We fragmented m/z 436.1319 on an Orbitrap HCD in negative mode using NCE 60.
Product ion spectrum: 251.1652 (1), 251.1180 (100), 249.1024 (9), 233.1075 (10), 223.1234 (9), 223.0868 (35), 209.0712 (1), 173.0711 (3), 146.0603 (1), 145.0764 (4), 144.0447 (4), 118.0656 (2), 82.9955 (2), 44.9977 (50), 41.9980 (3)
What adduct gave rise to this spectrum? [M+HCOO]-
Which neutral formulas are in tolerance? C24H22ClNO2 (-0.5 ppm), C20H23FNO4P (-3.0 ppm), C14H22F5N3O2S (-4.1 ppm), C22H21N3O2S (-4.5 ppm); 62 CHNOPSFCl formulas within 5 ppm
Give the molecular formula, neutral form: C22H21N3O2S
Label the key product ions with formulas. 251.1180 C16H15N2O-; 249.1024 C16H13N2O-; 233.1075 C16H13N2-; 223.1234 C15H15N2-; 223.0868 C14H11N2O-; 145.0764 C9H9N2-
Precursor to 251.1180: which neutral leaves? C7H7NO3S
Molecular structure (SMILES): O=C(NCc1cccs1)Nc1ccc2c(c1)N(C(=O)c1ccccc1)CCC2
